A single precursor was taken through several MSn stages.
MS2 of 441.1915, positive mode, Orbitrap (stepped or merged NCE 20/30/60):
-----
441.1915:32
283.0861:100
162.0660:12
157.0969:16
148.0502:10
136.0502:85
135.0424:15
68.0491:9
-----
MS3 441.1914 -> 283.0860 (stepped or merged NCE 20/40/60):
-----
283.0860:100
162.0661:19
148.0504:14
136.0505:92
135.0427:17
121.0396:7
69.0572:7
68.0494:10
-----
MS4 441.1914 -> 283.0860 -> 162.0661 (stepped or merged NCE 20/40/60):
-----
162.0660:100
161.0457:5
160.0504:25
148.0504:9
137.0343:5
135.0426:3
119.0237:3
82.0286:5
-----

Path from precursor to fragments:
C18H29N6O5S+ -(C7H14N2O2)-> C11H15N4O3S+ -(C3H7NO2S)-> C8H8N3O+
ADDUCT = [M+H]+
FORMULA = C18H28N6O5S
SMILES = COCCN1CCN(C(=O)Nc2ccc(N3CCN(S(C)(=O)=O)CC3)nc2)CC1=O
